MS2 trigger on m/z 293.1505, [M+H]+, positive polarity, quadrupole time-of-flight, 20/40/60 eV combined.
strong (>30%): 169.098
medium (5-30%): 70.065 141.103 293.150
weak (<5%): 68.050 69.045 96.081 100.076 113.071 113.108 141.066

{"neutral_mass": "292.1423", "precursor_ion": "C15H21N2O4+", "fragments": "169.098 C8H13N2O2+; 141.103 C7H13N2O+; 141.066 C6H9N2O2+; 113.108 C6H13N2+; 70.065 C4H8N+", "formula": "C15H20N2O4", "rdbe": "7", "groups": "lactam; methoxy; benzene ring; piperazine", "smiles": "CCN1CCN(CCOc2cccc(OC)c2)C(=O)C1=O"}
